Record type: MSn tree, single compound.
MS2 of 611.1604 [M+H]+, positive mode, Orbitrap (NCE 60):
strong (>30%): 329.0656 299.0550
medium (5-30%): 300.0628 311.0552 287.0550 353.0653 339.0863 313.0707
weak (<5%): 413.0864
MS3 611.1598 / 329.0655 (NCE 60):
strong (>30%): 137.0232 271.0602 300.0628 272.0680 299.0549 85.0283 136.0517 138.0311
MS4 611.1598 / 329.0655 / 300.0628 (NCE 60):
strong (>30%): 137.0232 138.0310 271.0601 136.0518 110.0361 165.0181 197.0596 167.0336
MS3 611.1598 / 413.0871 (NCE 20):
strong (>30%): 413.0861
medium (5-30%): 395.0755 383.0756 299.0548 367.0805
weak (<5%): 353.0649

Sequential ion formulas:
C27H31O16+, minus C10H18O9 gives C17H13O7+, minus CHO gives C16H12O6+
C27H31O16+, minus C6H14O7 gives C21H17O9+
FORMULA: C27H30O16
CLASS: Flavonoids
SMILES: O=c1cc(-c2ccc(O)c(O)c2)oc2c(C3OC(CO)C(O)C(O)C3OC3OC(CO)C(O)C(O)C3O)c(O)cc(O)c12
NAME: 2''-O-beta-L-galactopyranosylorientin
